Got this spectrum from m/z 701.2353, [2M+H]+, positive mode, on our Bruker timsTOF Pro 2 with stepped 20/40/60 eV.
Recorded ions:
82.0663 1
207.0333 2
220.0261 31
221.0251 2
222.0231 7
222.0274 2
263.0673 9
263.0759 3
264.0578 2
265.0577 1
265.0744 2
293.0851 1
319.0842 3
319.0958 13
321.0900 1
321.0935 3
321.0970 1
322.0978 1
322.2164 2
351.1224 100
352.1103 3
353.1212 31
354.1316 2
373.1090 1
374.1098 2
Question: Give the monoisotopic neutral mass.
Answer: 350.1146
Question: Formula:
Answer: C16H19ClN4O3
Question: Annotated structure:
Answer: COCC1CN(C(=O)c2nn(-c3cccc(Cl)c3)nc2C)CCO1
